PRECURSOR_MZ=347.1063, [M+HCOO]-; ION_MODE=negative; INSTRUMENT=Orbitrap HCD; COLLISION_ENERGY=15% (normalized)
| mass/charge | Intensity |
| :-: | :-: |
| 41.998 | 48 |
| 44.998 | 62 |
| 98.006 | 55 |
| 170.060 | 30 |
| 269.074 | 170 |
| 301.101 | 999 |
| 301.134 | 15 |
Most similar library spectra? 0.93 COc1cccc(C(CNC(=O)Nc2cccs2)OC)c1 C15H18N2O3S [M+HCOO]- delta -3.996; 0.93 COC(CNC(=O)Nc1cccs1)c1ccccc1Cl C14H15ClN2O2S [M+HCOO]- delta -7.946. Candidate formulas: C9H21ClFN4O2P (+2.1 ppm), C16H18N2O2S (-2.7 ppm), C11H21F2O5P (-4.5 ppm); 25 CHNOPSFCl formulas within 5 ppm. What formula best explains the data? C16H18N2O2S. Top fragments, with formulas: 301.101 C16H17N2O2S-; 269.074 C15H13N2OS-; 170.060 C11H8NO-; 98.006 C4H4NS-; 41.998 CNO-. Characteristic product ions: 41.998 = cyanate. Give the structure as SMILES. N(C(=O)NCC1(OC)Cc2ccccc2C1)c1cccs1.
